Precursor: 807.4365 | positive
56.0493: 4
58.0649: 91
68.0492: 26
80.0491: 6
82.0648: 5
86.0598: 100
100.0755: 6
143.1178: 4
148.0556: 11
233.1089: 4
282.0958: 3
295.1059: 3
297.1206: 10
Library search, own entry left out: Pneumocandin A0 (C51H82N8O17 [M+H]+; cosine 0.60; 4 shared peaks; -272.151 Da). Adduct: [M+H]+. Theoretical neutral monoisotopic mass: 806.4291. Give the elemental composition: C42H56F2N8O6. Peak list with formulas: 86.0598 C4H8NO+, 68.0492 C4H6N+, 58.0649 C3H8N+. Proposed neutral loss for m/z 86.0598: C38H49F2N7O5. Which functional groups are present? amide, alcohol, secondary amine, benzene ring, indole, pyrrolidine, aryl fluoride. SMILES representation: CCC(NC(=O)C(C)NC)C(=O)N1CC(O)CC1Cc1c(-c2[nH]c3cc(F)ccc3c2CC2CC(O)CN2C(=O)C(CC)NC(=O)C(C)NC)[nH]c2cc(F)ccc12. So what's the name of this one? Birinapant. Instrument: Orbitrap ID-X. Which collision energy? 60% (normalized).
